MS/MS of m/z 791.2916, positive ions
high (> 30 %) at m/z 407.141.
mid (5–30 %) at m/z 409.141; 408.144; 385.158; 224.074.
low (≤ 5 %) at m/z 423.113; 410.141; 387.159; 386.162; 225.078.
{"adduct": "[2M+Na]+", "neutral_mass": "384.1508", "formula": "C21H24N2O3S", "name": "1-[1-(benzenesulfonyl)piperidine-2-carbonyl]-2-methyl-2,3-dihydro-1H-indole", "smiles": "C1CCN(S(=O)(=O)c2ccccc2)C(C(=O)N2c3ccccc3CC2C)C1", "instrument": "Bruker timsTOF Pro 2", "collision_energy": "40 eV", "ccs": "277.6"}
